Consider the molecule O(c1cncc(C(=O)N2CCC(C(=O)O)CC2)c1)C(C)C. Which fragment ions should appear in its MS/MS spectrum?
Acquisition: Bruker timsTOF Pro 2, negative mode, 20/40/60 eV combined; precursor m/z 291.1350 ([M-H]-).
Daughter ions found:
93.0226: 0.15 <C5H3NO->; 136.0768: 0.10 <C8H10NO->; 174.0556: 0.05 <C10H8NO2->; 203.0830: 0.22 <C11H11N2O2->; 204.0903: 0.06 <C11H12N2O2->; 205.0989: 0.16 <C11H13N2O2->; 247.1460: 0.21 <C14H19N2O2->; 249.0890: 0.02 <C12H13N2O4->; 291.1359: 1.00 <C15H19N2O4->.
